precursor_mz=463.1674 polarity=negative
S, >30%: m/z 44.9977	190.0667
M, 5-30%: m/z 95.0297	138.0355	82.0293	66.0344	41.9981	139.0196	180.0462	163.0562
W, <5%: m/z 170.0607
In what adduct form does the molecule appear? [M+HCOO]-. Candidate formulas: C25H23FN2O3 (-0.2 ppm), C14H32Cl2N6O2S (+1.8 ppm), C18H23FN8OS (-1.8 ppm), C19H24FN6O2P (+2.3 ppm); 79 CHNOPSFCl formulas within 5 ppm. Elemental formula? C25H23FN2O3. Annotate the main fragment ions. 190.0667 C14H8N-, 180.0462 C9H7FNO2-, 170.0607 C11H8NO-, 163.0562 C10H8FO-, 95.0297 C6H4F-, 82.0293 C4H4NO-, 66.0344 C4H4N-, 41.9981 CNO-. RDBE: 15. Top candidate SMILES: O=C(NCc1ccc(-c2ccccc2)cc1)C1CC(O)CN1C(=O)c1ccc(F)cc1. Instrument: Orbitrap ID-X. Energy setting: NCE 60.
